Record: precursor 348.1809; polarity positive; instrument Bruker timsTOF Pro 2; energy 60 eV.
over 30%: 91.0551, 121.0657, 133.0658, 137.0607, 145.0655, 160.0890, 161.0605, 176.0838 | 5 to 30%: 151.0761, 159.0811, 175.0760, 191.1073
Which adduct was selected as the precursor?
[M+H]+
Suggest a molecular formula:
C19H25NO5
Translate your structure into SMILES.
COc1ccc(C2CCCN2C(=O)C2CCC(C(=O)O)C2)c(OC)c1
